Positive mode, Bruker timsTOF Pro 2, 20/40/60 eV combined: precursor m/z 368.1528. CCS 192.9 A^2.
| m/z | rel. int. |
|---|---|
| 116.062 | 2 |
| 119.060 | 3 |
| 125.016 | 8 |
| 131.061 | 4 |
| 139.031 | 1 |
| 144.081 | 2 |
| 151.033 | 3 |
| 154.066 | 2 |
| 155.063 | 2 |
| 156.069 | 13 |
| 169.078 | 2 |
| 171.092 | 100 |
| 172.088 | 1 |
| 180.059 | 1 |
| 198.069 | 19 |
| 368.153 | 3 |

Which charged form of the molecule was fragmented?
[M+H]+
Monoisotopic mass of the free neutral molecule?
367.1451
Formula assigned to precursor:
C21H23ClN3O+
Base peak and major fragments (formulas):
198.069 C10H13ClNO+; 171.092 C11H11N2+; 156.069 C10H8N2+; 151.033 C9H8Cl+; 125.016 C7H6Cl+
Which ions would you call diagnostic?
125.016 = chlorobenzyl
Best-fit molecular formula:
C21H22ClN3O
Total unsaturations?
12
Can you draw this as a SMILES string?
OC(Cc1cccc(Cl)c1)CN1CC=C(c2c[nH]c3ncccc23)CC1
